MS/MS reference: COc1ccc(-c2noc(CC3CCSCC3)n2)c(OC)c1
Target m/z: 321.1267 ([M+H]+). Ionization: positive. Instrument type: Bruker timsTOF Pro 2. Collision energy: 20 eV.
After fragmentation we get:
99.0270:25.9[C5H7S+] 115.0581:21.7[C6H11S+] 143.0532:100.0 152.0712:2.8 179.0820:43.5[C9H11N2O2+]
